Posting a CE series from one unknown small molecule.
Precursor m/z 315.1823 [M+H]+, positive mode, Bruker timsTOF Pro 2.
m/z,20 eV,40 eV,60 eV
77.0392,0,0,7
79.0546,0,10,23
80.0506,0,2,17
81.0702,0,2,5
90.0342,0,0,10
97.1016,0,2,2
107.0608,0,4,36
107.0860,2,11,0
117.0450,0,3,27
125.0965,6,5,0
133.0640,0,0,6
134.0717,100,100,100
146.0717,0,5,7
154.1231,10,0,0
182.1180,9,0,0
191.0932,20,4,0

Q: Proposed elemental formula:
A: C17H22N4O2
Q: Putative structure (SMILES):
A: O=C(CCC1CCCC1)NCC(=O)Nc1ccc2c[nH]nc2c1
Q: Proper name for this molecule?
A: 3-cyclopentyl-N-{[(2H-indazol-6-yl)carbamoyl]methyl}propanamide
